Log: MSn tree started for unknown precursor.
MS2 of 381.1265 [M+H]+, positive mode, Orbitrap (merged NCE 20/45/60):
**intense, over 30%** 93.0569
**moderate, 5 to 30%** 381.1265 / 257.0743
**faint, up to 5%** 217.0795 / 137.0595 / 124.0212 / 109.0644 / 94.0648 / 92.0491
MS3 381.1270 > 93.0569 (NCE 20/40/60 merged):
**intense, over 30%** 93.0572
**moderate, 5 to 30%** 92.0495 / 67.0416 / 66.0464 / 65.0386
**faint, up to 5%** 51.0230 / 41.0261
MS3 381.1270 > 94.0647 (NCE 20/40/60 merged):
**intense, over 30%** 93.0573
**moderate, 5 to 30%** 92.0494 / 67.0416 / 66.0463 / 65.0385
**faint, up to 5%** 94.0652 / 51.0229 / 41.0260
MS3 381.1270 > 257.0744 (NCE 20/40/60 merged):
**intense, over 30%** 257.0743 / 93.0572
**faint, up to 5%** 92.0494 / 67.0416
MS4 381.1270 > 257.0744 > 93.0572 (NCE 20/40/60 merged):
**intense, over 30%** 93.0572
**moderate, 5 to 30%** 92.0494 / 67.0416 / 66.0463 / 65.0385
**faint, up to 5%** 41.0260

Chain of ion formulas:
C21H21N2O3S+ -(C15H14NO3S)-> C6H7N+
C21H21N2O3S+ -(C15H13NO3S)-> C6H8N+
C21H21N2O3S+ -(C7H8O2)-> C14H13N2OS+ -(C8H6NOS)-> C6H7N+
{"formula": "C21H20N2O3S", "smiles": "COc1ccc(OCC(=O)Nc2ccc(SCc3cccnc3)cc2)cc1"}
